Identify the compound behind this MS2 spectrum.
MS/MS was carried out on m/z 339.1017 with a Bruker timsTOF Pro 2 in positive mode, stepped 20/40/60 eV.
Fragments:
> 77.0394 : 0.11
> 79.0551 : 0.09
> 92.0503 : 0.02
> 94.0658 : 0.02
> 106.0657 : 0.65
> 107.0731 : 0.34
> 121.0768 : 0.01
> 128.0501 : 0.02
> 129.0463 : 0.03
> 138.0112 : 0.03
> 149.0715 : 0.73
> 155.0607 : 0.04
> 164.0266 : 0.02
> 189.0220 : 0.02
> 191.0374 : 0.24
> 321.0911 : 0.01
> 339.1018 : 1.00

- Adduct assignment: [M+H]+
- Deduce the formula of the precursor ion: C18H16ClN4O+
- Fragment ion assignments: 149.0715 C8H9N2O+; 107.0731 C7H9N+; 106.0657 C7H8N+
- Which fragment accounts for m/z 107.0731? C7H9N+
- Which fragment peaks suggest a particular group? 77.0394 = phenyl
- Formula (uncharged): C18H15ClN4O
- Identify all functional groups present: amide; benzene ring; pyridine; pyrimidine; aryl chloride
- What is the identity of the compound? 2-(4-chlorophenyl)-N-[(5-methylpyridin-3-yl)methyl]pyrimidine-4-carboxamide
- Give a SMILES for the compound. Cc1cncc(CNC(=O)c2ccnc(-c3ccc(Cl)cc3)n2)c1
